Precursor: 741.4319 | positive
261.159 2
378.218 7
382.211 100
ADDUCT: [2M+Na]+
FORMULA: C20H29N3O3
SMILES: CNC(=O)C1CCC(NC(=O)N2CCC(c3ccc(OC)cc3)C2)CC1
INSTRUMENT: Bruker timsTOF Pro 2
COLLISION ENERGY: 40 eV
CCS: 276.4
